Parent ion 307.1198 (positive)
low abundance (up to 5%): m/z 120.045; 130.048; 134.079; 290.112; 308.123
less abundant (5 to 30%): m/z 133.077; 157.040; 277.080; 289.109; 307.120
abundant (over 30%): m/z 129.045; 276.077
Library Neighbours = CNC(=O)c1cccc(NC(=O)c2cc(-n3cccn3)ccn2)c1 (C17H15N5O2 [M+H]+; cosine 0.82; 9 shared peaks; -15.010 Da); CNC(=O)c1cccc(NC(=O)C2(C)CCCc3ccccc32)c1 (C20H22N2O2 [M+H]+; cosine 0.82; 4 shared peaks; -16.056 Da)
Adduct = [M+H]+
Formula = C17H14N4O2
Fragments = 289.109 C17H13N4O+; 276.077 C16H10N3O2+; 157.040 C9H5N2O+; 133.077 C8H9N2+; 129.045 C8H5N2+
Name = N-[3-(methylcarbamoyl)phenyl]quinoxaline-2-carboxamide
Smiles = CNC(=O)c1cccc(NC(=O)c2cnc3ccccc3n2)c1
Instrument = Bruker timsTOF Pro 2
Collision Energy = 20 eV
Ccs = 179.4
